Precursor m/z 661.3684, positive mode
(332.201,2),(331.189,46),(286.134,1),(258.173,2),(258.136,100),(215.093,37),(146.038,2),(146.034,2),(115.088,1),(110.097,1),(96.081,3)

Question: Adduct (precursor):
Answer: [2M+H]+
Question: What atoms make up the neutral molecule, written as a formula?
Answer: C16H22N6O2
Question: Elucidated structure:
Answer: CN(C)C(=O)CN1CCC(NC(=O)c2ccc3nncn3c2)CC1
Question: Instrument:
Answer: Bruker timsTOF Pro 2
Question: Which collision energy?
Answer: 60 eV
Question: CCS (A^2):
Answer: 262.9
